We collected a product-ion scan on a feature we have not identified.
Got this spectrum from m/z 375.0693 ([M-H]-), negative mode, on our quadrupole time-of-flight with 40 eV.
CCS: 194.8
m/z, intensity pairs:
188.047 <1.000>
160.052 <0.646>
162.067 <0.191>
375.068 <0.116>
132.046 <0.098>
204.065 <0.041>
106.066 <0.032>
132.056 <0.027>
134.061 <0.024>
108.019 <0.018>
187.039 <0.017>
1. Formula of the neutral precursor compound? C17H17ClN4O2S
2. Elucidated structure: Cc1[nH]c2ccnn2c(=O)c1CC(=O)NC1CCCc2sc(Cl)cc21
